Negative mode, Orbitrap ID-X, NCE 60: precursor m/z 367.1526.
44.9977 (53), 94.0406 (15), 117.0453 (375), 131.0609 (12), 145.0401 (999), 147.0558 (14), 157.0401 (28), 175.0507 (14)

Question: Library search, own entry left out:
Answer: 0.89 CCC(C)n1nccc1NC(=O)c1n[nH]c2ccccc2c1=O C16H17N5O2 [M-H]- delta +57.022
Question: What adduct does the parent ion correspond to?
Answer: [M-H]-
Question: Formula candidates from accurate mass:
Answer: C18H20N6O3 (+0.5 ppm), C14H25FN2O8 (+1.0 ppm), C16H25N4O4P (-4.0 ppm); 39 CHNOPSFCl formulas within 5 ppm
Question: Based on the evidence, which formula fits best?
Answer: C18H20N6O3
Question: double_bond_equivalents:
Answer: 12
Question: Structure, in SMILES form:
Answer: O=C(C(O)C(O)c1nc2ccccc2[nH]1)N1CCN(c2ncccn2)CC1
